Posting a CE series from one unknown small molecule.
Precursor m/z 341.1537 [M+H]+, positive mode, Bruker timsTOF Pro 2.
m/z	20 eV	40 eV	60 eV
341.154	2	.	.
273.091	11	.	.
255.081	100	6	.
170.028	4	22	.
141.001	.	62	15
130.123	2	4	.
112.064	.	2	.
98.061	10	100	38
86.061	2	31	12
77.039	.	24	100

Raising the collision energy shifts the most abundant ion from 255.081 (C11H15N2O3S+) to 77.039 (C6H5+).
FRAGMENTS: 273.091 C11H17N2O4S+; 255.081 C11H15N2O3S+; 170.028 C7H8NO2S+; 141.001 C6H5O2S+; 98.061 C5H8NO+; 86.061 C4H8NO+; 77.039 C6H5+
FORMULA: C16H24N2O4S
NAME: N-[3-(3-ethyl-3-methylmorpholin-4-yl)-3-oxopropyl]benzenesulfonamide
SMILES: CCC1(C)COCCN1C(=O)CCNS(=O)(=O)c1ccccc1
